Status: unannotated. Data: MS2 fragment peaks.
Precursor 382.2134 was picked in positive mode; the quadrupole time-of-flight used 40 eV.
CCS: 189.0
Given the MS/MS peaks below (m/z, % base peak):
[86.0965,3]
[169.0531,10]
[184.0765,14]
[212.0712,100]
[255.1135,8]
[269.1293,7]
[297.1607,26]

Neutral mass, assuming [M+H]+: 382.2134 - 1.0073 = 381.2061 Da.
Mass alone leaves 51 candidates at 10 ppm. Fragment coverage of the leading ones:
C22H27N3O3 +2.3 ppm, 100%
C12H25F2N9O3 +3.4 ppm, 85%
C14H31N5O5S +4.0 ppm, 92%
C17H28ClN7O +4.6 ppm, 92%
The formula C22H27N3O3 best accounts for the observed fragments, at +2.3 ppm and RDBE 11.
Major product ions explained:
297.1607 C18H21N2O2+, loss of C4H7NO
269.1293 C16H17N2O2+, loss of C6H11NO
255.1135 C15H15N2O2+, loss of C7H13NO
212.0712 C13H10NO2+, loss of C9H18N2O
184.0765 C12H10NO+, loss of C10H18N2O2
169.0531 C11H7NO+, loss of C11H21N2O2
Fragment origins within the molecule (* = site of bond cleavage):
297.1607 *CCN(C(=O)c1ccc(OC)c(-c2ccccn2)c1)C(*)(C)C
269.1293 *N(C(=O)c1ccc(OC)c(-c2ccccn2)c1)C(*)(C)C
255.1135 *CCN(*)C(=O)c1ccc(OC)c(-c2ccccn2)c1
212.0712 *C(=O)c1ccc(OC)c(-c2ccccn2)c1
On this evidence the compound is 4-[4-methoxy-3-(pyridin-2-yl)benzoyl]-3,3-dimethyl-1-propylpiperazin-2-one (C22H27N3O3), SMILES c1(C(=O)N2CCN(CCC)C(=O)C2(C)C)ccc(OC)c(-c2ccccn2)c1.
